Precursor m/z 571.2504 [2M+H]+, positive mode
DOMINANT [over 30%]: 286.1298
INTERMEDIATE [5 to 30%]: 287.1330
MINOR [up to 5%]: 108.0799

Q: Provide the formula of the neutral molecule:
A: C14H15N5O2
Q: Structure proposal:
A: COc1cnc(-c2noc(C3(C#N)CCCCC3)n2)cn1
Q: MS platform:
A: Bruker timsTOF Pro 2
Q: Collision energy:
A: 20 eV
Q: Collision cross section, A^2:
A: 229.7
